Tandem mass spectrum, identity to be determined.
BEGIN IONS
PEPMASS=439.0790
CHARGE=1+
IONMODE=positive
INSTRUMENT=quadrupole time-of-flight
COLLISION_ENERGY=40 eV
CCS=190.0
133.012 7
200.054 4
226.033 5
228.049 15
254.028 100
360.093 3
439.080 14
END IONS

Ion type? [M+H]+. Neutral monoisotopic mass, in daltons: 438.0708. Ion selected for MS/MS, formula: C22H19N2O4S2+. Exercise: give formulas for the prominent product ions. 254.028 C14H8NO2S+; 228.049 C13H10NOS+; 226.033 C13H8NOS+; 200.054 C12H10NS+; 133.012 C8H5S+. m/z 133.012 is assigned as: C8H5S+. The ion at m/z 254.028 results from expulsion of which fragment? C8H11NO2S. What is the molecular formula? C22H18N2O4S2. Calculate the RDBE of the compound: 15. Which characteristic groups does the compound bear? amide; benzene ring; furan; thiazole. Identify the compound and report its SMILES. Cc1ccc(S(C)(=O)=O)cc1NC(=O)c1sc(-c2ccco2)nc1-c1ccccc1. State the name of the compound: 2-(furan-2-yl)-N-(5-methanesulfonyl-2-methylphenyl)-4-phenyl-1,3-thiazole-5-carboxamide.
